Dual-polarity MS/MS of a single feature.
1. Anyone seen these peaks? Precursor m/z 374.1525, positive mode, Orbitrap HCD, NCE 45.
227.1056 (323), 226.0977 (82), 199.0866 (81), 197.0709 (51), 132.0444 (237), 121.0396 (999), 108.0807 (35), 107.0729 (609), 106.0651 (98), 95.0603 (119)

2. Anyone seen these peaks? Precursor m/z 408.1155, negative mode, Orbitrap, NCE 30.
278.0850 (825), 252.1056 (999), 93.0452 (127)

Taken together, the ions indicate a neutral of 373.1452 from 374.1525 as [M+H]+, 373.1461 from 408.1155 as [M+Cl]-.
What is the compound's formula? C19H23N3O3S. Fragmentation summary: from the [M+H]+ precursor, 132.0444 C8H6NO+; 121.0396 C6H5N2O+; 107.0729 C7H9N+; 106.0651 C7H8N+; 95.0603 C5H7N2+. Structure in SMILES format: O=C(Nc1cccnc1)Nc1cccc(CS(=O)(=O)C2CCCCC2)c1.
